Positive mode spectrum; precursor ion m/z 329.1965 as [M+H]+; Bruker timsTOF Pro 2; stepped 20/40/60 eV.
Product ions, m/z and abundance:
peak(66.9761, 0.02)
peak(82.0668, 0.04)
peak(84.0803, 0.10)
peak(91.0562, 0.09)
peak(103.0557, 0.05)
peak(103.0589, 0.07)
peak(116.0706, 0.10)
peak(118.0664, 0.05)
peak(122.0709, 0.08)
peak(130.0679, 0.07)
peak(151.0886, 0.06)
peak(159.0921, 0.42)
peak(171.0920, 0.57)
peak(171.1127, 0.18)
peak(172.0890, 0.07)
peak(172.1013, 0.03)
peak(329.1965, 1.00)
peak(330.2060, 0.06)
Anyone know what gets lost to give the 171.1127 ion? C10H10N2
MolecularFormula: C18H24N4O2
Detected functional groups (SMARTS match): amide; methoxy; tertiary amine; benzene ring; piperazine; imidazole
Annotation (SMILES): COCC(=O)N1CCN(Cc2cnc(C)n2-c2ccccc2)CC1
